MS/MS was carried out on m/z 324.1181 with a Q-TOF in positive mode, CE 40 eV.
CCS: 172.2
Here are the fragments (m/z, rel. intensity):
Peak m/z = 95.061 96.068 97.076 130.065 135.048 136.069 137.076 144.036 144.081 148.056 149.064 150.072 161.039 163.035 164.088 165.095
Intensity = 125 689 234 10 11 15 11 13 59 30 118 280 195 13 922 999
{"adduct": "[M+H]+", "formula": "C15H18FN3O2S", "smiles": "S(=O)(=O)(c1cnn(C)c1C)N1CCCc2ccc(C)c(F)c21"}
